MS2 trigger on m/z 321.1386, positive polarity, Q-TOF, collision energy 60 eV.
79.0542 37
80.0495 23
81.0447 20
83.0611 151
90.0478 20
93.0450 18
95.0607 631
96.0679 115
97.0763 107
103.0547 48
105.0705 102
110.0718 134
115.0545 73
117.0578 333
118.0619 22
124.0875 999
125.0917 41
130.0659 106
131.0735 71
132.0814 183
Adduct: [M+H]+
Formula: C15H20N4O2S
Smiles: CN(Cc1cnn(C)c1)S(=O)(=O)N1CCc2ccccc2C1
